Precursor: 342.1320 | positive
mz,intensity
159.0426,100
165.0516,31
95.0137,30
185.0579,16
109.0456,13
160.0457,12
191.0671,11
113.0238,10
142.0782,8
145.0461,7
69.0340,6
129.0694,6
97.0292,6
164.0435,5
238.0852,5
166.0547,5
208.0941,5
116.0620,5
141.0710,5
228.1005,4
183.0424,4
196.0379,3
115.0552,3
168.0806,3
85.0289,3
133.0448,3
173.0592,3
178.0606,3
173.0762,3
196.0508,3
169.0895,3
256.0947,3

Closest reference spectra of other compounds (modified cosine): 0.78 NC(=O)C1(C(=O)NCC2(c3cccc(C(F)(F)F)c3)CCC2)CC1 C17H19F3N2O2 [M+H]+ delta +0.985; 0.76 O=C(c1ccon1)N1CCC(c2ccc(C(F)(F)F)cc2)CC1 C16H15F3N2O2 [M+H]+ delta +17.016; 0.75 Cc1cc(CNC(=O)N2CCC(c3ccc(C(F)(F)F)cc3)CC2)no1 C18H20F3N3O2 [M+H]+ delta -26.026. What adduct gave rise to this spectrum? [M+H]+. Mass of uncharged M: 341.1239. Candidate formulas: C9H21Cl2N9O (+0.3 ppm), C8H20F4N5O3P (+2.2 ppm), C17H18F3NO3 (+2.5 ppm), C15H17F6NO (+9.6 ppm); 59 CHNOPSFCl formulas within 10 ppm. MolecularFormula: C17H18F3NO3. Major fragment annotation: 191.0671 C12H9F2+; 185.0579 C10H8F3+; 165.0516 C10H7F2+; 159.0426 C8H6F3+; 113.0238 C5H5O3+. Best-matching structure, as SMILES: O=C(O)C1(C(=O)N2CCCC(c3cccc(C(F)(F)F)c3)C2)CC1. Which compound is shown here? 1-{3-[3-(trifluoromethyl)phenyl]piperidine-1-carbonyl}cyclopropane-1-carboxylic acid. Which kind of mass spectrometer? Bruker timsTOF Pro 2. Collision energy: 60 eV. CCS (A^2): 176.6.
